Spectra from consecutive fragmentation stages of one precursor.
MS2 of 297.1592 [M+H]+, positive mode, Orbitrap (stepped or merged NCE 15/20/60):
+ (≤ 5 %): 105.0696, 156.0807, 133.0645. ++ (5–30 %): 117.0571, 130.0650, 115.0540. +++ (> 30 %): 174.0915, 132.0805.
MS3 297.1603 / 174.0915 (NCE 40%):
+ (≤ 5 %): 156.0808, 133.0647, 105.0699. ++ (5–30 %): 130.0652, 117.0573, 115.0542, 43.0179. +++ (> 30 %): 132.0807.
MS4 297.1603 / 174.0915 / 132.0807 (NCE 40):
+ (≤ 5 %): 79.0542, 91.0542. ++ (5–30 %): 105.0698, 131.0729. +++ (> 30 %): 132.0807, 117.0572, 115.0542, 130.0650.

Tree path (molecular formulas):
C18H21N2O2+, minus C7H9NO gives C11H12NO+, minus C2H2O gives C9H10N+
formula: C18H20N2O2
smiles: c12ccccc1N(C(C)=O)CCC2NCc1cccc(O)c1
